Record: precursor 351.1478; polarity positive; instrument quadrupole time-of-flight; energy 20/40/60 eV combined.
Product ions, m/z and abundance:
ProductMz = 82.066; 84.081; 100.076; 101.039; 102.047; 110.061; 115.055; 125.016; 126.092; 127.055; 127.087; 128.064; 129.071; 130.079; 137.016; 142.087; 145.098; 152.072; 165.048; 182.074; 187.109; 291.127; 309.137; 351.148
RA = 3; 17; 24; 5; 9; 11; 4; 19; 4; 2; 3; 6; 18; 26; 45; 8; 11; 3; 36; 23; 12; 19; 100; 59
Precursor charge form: [M+H]+. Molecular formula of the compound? C18H23ClN2O3. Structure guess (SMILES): O=C(C)N1CCCC(O)(C(=O)NCC2(c3ccc(Cl)cc3)CC2)C1. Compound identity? 1-acetyl-N-{[1-(4-chlorophenyl)cyclopropyl]methyl}-3-hydroxypiperidine-3-carboxamide.
